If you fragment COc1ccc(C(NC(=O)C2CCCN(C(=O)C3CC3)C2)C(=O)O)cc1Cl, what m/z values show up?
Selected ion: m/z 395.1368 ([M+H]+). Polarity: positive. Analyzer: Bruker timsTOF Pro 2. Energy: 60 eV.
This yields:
199.016:4[C9H8ClO3+] 171.021:18[C8H8ClO2+] 170.037:12[C8H9ClNO+] 164.047:18 152.108:5[C9H14NO+] 149.024:8[C8H5O3+] 143.026:17[C7H8ClO+] 128.003:7[C6H5ClO+] 112.076:58[C6H10NO+] 110.061:2[C6H8NO+] 108.057:21 107.050:3[C7H7O+] 84.081:100[C5H10N+] 69.034:6[C4H5O+]
CCS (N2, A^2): 186.4
